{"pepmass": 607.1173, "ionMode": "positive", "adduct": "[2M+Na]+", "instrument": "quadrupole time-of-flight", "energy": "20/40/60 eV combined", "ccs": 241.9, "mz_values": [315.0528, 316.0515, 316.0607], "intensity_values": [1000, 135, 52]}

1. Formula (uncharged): C12H12N4O3S
2. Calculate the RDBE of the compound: 9
